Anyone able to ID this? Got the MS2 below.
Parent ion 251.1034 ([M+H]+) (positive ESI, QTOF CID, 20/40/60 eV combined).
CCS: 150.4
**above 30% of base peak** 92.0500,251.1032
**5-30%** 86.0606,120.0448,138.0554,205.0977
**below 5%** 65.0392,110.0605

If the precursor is [M+H]+, then M = 251.1034 - 1.0073 = 250.0961 Da.
Considering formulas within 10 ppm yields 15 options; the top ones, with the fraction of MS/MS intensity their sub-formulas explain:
C13H10N6 -2.3 ppm, 66%
C12H14N2O4 +3.1 ppm, 100%
C10H16F2N2OS +3.9 ppm, 71%
C10H11FN6O -6.9 ppm, 86%
C12H15ClN4 -9.6 ppm, 81%
The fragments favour C12H14N2O4 (+3.1 ppm; RDBE 7).
Given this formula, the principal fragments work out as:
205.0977 C11H13N2O2+, loss of formic acid (or H2O + CO) (CH2O2)
120.0448 C7H6NO+, loss of C5H9NO3
92.0500 C6H6N+, loss of C6H9NO4
86.0606 C4H8NO+, loss of C8H7NO3
65.0392 C5H5+, loss of C7H10N2O4
Which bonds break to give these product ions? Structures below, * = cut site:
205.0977 *C1CN(C(=O)c2ncccc2C)CCO1
120.0448 *C(=O)c1ncccc1C
92.0500 *c1ncccc1C
86.0606 *C1CN(*)CCO1
Matched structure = 4-(3-methylpyridine-2-carbonyl)morpholine-2-carboxylic acid, C12H14N2O4, Cc1cccnc1C(=O)N1CCOC(C(=O)O)C1
